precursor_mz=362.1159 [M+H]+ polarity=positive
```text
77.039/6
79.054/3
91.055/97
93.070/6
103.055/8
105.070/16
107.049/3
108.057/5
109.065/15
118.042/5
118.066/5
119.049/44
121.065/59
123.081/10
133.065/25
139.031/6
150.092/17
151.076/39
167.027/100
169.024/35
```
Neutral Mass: 361.1081
Candidate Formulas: C15H21FNO6P (-1.2 ppm), C19H20ClNO4 (+1.5 ppm), C19H21Cl2N3 (-7.3 ppm); 97 CHNOPSFCl formulas within 10 ppm
Formula: C19H20ClNO4
Smiles: COc1ccccc1C(CO)NC(=O)Cc1cc(Cl)cc2c1OCC2
Name: 2-(5-chloro-2,3-dihydro-1-benzofuran-7-yl)-N-[2-hydroxy-1-(2-methoxyphenyl)ethyl]acetamide
Instrument: Bruker timsTOF Pro 2
Collision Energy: 40 eV
Ccs: 179.3
